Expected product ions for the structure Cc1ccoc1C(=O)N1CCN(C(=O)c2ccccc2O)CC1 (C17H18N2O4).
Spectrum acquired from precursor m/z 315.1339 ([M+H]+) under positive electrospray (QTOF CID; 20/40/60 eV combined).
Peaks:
M/Z|intensity [%]
195.1133|100
121.0287|98
109.0286|91
152.0710|15
93.0337|14
315.1338|5
65.0387|4
81.0337|2
CCS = 175.7
